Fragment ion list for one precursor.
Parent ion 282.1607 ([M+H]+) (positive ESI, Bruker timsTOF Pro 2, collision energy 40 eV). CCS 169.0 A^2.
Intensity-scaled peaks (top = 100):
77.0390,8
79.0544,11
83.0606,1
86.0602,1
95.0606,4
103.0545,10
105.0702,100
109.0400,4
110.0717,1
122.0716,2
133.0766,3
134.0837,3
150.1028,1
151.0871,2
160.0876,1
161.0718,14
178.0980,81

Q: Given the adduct [M+H]+, what is the neutral mass? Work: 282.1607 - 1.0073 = 281.1534 Da.
Searched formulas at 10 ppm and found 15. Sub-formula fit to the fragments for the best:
C14H20FN3O2 -1.9 ppm, 99%
C17H19N3O +2.2 ppm, 99%
C7H17F2N9O +3.6 ppm, 89%
C10H16FN9 +7.7 ppm, 59%
C14H23N3OS -9.8 ppm, 99%
Equal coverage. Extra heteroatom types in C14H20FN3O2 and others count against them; C17H19N3O stands (+2.2 ppm, RDBE 10).
Annotated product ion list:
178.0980 C9H12N3O+, loss of C8H8
161.0718 C9H9N2O+, loss of C8H11N
105.0702 C8H9+, loss of C9H11N3O
103.0545 C8H7+, loss of C9H13N3O
79.0544 C6H7+, loss of C11H13N3O
Identified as CC(Nc1ccc(N2CCCC2=O)cn1)c1ccccc1 (molecular formula C17H19N3O).
Because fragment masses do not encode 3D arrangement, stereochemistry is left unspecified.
